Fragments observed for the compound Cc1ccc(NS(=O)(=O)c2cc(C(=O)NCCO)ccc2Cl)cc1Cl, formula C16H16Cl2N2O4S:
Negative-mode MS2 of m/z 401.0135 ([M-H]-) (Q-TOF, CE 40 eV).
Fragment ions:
High [> 30 %]: 140.028,401.017,214.044,313.983
Mid [5–30 %]: 365.038,250.020,139.020,337.050,197.023
Low [≤ 5 %]: 301.077,198.033,213.034
